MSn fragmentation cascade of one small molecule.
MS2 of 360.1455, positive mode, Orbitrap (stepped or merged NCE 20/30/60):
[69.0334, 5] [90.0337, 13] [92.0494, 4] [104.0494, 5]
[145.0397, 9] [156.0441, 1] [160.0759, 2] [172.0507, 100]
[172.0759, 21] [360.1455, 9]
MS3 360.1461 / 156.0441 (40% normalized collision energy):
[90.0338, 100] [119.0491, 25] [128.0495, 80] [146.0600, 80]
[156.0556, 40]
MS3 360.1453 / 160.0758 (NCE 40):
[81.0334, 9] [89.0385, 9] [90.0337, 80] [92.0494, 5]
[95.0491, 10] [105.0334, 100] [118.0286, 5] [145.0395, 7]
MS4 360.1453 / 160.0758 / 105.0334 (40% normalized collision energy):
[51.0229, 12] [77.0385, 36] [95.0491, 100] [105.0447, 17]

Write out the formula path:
C20H18N5O2+, minus C10H12N4O gives C10H6NO+
C20H18N5O2+, minus C10H8N4O gives C10H10NO+, minus C3H5N gives C7H5O+
Adduct	[M+H]+
Formula	C20H17N5O2
Smiles	O=C(NCCc1coc(-c2ccccc2)n1)c1ccccc1-n1cncn1
